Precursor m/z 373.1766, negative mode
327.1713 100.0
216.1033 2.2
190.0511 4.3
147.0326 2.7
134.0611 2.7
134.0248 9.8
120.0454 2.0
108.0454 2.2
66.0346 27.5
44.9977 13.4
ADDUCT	[M+HCOO]-
NEUTRAL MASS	328.1787
CANDIDATE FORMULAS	C19H24N2O3 (-0.9 ppm), C15H28F3O2P (+1.5 ppm), C11H26ClFN6O2 (-1.8 ppm); 18 CHNOPSFCl formulas within 5 ppm
FORMULA	C19H24N2O3
NAME	N-(3,4-dihydro-2H-1,5-benzodioxepin-7-yl)-4-methyl-2-(1H-pyrrol-1-yl)pentanamide
SMILES	c12cc(NC(=O)C(CC(C)C)n3cccc3)ccc1OCCCO2
INSTRUMENT	Orbitrap ID-X
COLLISION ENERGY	NCE 15/20/60 merged
